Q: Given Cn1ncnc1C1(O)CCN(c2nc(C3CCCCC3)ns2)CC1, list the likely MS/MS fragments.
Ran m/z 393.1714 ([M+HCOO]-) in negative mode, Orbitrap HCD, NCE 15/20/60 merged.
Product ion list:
STRONG: 44.9977
MEDIUM: 182.0750 [C8H12N3S-],264.1169 [C13H18N3OS-],347.1636 [C16H23N6OS-],393.1700
WEAK: 69.0342 [C4H5O-],183.0115,325.1840
